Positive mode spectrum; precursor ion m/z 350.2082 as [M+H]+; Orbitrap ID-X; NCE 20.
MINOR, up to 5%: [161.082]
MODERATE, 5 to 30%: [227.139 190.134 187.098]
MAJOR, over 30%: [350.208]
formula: C19H23N7
precursor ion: C19H24N7+
fragments: 190.134 C11H16N3+, 187.098 C10H11N4+
rdbe: 12
smiles: Cc1nc(C2CC2)nc(N2CCN(c3ncnc4[nH]ccc34)CC2)c1C
